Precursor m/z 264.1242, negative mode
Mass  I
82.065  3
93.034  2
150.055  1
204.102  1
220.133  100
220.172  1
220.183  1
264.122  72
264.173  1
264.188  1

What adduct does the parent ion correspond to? [M-H]-
Exact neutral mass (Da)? 265.1314
Which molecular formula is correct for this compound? C14H19NO4
Which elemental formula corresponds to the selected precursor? C14H18NO4-
Which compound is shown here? N-(3-methoxybenzoyl)leucine
Tentative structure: COc1cccc(C(=O)NC(CC(C)C)C(=O)O)c1
Which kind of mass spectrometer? Orbitrap ID-X
CE: NCE 20%
